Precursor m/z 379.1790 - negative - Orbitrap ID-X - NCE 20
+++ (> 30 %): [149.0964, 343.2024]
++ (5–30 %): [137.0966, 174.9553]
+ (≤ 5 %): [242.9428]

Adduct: [M+Cl]-
Formula: C20H28N2O3
Smiles: C(=O)(COc1cc(C)ccc1C(C)C)NN=C1CC(=O)CC(C)(C)C1
